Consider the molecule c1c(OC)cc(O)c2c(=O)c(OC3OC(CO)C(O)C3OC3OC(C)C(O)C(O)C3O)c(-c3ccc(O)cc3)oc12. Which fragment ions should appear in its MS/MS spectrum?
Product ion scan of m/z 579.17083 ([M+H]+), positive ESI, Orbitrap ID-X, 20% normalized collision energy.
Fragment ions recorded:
- dominant (30-100%): 301.07114 [C16H13O6+]
- intermediate (5-30%): 71.04885 [C4H7O+],85.02808 [C4H5O2+],129.05435 [C6H9O3+],147.06508 [C6H11O4+]
- minor (0-5%): 97.02817 [C5H5O2+],115.03870 [C5H7O3+],225.07616 [C11H13O5+],243.08633 [C11H15O6+]
